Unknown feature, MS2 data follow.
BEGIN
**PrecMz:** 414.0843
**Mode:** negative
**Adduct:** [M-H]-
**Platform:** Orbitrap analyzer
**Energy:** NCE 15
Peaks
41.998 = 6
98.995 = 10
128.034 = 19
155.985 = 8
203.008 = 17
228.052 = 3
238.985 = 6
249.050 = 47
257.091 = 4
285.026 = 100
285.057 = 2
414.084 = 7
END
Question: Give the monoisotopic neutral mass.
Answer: 415.0935
Question: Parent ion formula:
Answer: C20H17ClN3O5-
Question: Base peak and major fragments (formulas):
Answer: 285.026 C11H10ClN2O5-, 249.050 C11H9N2O5-, 128.034 C5H6NO3-
Question: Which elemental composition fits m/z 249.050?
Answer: C11H9N2O5-
Question: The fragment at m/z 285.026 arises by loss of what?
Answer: C9H7N
Question: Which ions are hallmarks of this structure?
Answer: 41.998 = cyanate
Question: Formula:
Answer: C20H18ClN3O5
Question: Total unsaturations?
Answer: 13
Question: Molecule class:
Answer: Benzoic acids and derivatives
Question: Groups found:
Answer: ester, amide, nitro, benzene ring, indole, aryl chloride
Question: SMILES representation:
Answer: CCOC(=O)C(Cc1c[nH]c2ccccc12)NC(=O)c1ccc([N+](=O)[O-])cc1Cl
